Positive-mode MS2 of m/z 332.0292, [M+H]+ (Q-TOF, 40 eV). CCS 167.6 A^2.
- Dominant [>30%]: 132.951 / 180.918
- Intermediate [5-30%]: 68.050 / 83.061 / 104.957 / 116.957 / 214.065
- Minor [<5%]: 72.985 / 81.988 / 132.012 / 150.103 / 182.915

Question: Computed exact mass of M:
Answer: 331.0216
Question: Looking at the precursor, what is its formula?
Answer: C12H15ClN3O2S2+
Question: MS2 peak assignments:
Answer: 180.918 C4H2ClO2S2+; 116.957 C4H2ClS+; 83.061 C4H7N2+
Question: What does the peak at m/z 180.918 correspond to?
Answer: C4H2ClO2S2+
Question: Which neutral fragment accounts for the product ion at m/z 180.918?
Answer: C8H13N3
Question: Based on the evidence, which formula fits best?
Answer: C12H14ClN3O2S2
Question: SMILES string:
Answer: n1(C2CCN(S(=O)(=O)c3sccc3Cl)C2)cc(C)cn1
